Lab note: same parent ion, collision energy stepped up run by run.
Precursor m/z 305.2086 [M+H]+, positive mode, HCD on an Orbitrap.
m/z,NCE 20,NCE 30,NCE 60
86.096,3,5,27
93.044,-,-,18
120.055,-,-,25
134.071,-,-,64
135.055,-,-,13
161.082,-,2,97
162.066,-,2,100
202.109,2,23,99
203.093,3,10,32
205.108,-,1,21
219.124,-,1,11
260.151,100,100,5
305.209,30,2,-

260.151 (C13H18N5O+) rules the low-energy spectrum, and 162.066 (C8H8N3O+) rules the high-energy one.
{"fragments": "260.151 C13H18N5O+, 205.108 C10H13N4O+, 203.093 C10H11N4O+, 202.109 C10H12N5+, 162.066 C8H8N3O+, 161.082 C8H9N4+, 134.071 C7H8N3+, 120.055 C6H6N3+", "formula": "C15H24N6O", "smiles": "N(C)(C)CC(C)NC(=O)c1c(C)nn(C)c1-n1ccnc1C", "name": "N-[(2S)-1-(dimethylamino)propan-2-yl]-1,3-dimethyl-5-(2-methyl-1H-imidazol-1-yl)-1H-pyrazole-4-carboxamide"}
